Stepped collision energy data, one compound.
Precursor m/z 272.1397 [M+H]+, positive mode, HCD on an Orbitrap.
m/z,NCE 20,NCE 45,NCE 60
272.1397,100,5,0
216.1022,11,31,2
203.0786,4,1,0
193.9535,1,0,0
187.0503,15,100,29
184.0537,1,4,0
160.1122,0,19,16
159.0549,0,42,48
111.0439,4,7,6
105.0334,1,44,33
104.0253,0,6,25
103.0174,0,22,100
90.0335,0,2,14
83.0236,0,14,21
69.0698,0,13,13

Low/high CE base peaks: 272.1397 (C15H18N3O2+) / 103.0174 (C7H3O+).
Which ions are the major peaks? 187.0503 C10H7N2O2+; 160.1122 C11H14N+; 159.0549 C9H7N2O+; 105.0334 C7H5O+; 103.0174 C7H3O+; 90.0335 C6H4N+; 83.0236 C3H3N2O+; 69.0698 C5H9+
Formula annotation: C15H17N3O2
Give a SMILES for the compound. Cc1noc(-c2ccc(C(=O)N3CCCCC3)cc2)n1
